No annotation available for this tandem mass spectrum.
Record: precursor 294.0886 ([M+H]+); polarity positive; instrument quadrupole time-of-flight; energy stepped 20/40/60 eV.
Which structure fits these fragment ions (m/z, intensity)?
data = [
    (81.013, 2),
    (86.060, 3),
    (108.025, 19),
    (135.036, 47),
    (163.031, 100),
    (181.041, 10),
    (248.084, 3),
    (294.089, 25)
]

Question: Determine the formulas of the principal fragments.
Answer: 163.031 C8H4FN2O+, 135.036 C7H4FN2+
Question: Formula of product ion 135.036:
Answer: C7H4FN2+
Question: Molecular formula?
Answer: C13H12FN3O4
Question: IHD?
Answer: 9
Question: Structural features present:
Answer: carboxylic acid; amide; benzene ring; morpholine; imidazole; aryl fluoride
Question: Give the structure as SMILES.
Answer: O=C(O)C1CN(C(=O)c2cc(F)cc3[nH]cnc23)CCO1
